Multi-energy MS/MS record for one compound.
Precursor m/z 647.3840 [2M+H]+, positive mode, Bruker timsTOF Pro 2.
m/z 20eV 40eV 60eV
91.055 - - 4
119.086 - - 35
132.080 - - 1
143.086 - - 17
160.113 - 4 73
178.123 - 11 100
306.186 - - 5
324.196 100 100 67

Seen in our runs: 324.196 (C21H26NO2+) tops the low-energy scan, 178.123 (C11H16NO+) tops the high-energy scan.
- Which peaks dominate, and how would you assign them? 324.196 C21H26NO2+; 178.123 C11H16NO+; 160.113 C11H14N+; 143.086 C11H11+; 119.086 C9H11+
- What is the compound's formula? C21H25NO2
- Translate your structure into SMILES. Cc1ccc(C)c(CC(=O)N2CCC(CO)(c3ccccc3)C2)c1
